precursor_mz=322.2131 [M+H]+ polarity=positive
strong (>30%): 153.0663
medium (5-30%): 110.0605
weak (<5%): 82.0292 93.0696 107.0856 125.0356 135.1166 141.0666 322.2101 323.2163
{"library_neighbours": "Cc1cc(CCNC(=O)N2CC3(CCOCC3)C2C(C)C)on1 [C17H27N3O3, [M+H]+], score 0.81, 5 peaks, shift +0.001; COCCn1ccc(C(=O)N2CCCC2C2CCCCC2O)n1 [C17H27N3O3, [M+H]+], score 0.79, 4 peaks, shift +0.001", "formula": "C17H27N3O3", "smiles": "CCn1cc(CNC(=O)CCCC2CCCCC2)c(=O)[nH]c1=O", "instrument": "Bruker timsTOF Pro 2", "collision_energy": "20/40/60 eV combined", "ccs": "186.0"}
